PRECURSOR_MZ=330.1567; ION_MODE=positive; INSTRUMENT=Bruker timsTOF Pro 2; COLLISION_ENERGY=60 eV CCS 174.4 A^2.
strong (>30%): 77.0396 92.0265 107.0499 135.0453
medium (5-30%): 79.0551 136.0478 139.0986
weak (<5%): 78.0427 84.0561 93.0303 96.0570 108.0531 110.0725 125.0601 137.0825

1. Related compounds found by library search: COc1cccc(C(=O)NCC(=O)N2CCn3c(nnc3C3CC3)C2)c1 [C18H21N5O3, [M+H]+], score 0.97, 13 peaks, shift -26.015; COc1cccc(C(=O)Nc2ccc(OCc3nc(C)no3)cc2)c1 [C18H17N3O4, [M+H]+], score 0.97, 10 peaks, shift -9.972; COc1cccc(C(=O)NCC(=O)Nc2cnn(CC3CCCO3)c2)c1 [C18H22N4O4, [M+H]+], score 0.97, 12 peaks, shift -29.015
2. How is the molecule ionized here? [M+H]+
3. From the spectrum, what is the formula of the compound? C16H19N5O3
4. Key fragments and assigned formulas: 135.0453 C8H7O2+, 107.0499 C7H7O+, 77.0396 C6H5+
5. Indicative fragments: 135.0453 = methylenedioxybenzyl or methoxybenzoyl, 77.0396 = phenyl
6. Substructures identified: amide; methoxy; benzene ring
7. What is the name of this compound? 3-methoxy-N-(2-{2-methyl-5H,6H,7H,8H-[1,2,4]triazolo[1,5-a]pyrazin-7-yl}-2-oxoethyl)benzamide
8. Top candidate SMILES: COc1cccc(C(=O)NCC(=O)N2CCn3nc(C)nc3C2)c1
